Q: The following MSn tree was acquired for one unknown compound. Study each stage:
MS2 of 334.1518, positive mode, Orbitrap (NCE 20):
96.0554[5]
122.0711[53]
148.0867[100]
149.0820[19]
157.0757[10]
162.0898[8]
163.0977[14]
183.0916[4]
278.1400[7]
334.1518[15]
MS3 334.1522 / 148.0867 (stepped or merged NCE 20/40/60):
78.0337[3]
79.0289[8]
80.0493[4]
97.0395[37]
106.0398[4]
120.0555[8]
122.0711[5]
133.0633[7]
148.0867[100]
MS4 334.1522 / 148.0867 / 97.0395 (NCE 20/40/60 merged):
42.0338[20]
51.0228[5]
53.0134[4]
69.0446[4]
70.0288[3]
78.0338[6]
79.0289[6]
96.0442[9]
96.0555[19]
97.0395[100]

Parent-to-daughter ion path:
C16H16N9+, minus C8H6N6 gives C8H10N3+
Adduct: [M+H]+
Formula: C16H15N9
Smiles: n1cccnc1N1CCN(c2nn3nnnc3c3ccccc23)CC1
Name: 2-(4-{[1,2,3,4]TETRAZOLO[5,1-A]PHTHALAZIN-6-YL}PIPERAZIN-1-YL)PYRIMIDINE
